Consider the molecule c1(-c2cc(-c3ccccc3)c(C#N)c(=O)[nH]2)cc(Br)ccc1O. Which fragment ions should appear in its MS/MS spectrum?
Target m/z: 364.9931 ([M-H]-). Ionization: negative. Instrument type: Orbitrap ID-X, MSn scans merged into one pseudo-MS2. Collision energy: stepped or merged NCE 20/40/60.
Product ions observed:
mass=41.998;height=3
mass=78.919;height=48
mass=170.945;height=8
mass=194.945;height=4
mass=195.940;height=19
mass=256.063;height=3
mass=257.071;height=11
mass=285.066;height=13
mass=364.991;height=100
